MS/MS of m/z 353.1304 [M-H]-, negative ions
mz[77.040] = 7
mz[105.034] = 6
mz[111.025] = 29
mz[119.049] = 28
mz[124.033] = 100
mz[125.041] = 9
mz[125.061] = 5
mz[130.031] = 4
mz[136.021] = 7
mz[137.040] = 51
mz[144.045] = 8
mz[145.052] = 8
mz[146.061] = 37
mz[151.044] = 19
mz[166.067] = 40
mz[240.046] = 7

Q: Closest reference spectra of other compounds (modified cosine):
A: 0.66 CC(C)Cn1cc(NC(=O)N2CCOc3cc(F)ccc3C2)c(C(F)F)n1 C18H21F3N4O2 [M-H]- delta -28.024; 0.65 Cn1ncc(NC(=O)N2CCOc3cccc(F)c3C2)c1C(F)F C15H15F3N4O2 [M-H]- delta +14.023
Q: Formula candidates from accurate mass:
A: C20H19FN2O3 (-0.8 ppm), C12H23FN4O5S (+1.0 ppm), C16H23FN4S2 (+8.1 ppm); 77 CHNOPSFCl formulas within 10 ppm
Q: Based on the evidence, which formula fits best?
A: C20H19FN2O3
Q: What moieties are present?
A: amide, benzene ring, aryl fluoride
Q: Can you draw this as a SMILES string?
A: c1(F)ccc2c(c1)CN(C(=O)c1ccc(C(=O)NC3CC3)cc1)CCO2
Q: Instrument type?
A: Bruker timsTOF Pro 2
Q: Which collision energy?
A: 60 eV
Q: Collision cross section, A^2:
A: 193.3
